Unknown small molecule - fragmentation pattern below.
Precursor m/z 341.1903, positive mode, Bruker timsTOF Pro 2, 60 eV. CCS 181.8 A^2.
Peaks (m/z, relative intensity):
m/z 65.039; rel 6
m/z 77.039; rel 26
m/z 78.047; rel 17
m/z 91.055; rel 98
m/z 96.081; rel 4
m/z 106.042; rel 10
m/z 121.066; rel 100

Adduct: [M+H]+
Formula: C17H28N2O3S
Smiles: COc1cccc(CN2CCCC(CNS(=O)(=O)C(C)C)C2)c1
